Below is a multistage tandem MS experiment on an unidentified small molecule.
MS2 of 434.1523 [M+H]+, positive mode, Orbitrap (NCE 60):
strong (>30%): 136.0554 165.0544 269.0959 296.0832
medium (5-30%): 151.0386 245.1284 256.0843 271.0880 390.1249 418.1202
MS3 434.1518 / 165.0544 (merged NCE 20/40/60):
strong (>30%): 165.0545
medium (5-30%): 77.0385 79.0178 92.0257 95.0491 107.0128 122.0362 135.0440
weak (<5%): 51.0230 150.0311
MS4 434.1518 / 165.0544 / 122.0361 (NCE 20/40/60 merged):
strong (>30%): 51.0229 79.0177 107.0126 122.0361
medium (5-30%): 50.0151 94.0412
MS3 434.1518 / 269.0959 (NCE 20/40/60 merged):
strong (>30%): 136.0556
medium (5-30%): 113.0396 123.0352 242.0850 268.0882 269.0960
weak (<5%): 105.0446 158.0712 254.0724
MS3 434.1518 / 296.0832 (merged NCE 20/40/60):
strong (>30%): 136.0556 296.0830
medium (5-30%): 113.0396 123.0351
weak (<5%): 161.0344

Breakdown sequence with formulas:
C24H21FN3O4+, minus C15H12FN3O gives C9H9O3+, minus C2H3O gives C7H6O2+
C24H21FN3O4+, minus C8H10O2 gives C16H11FN3O2+
1. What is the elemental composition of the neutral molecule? C24H20FN3O4
2. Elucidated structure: COc1ccc(C(=O)Nc2ccc3nc(C)n(-c4ccc(F)cc4)c(=O)c3c2)c(OC)c1
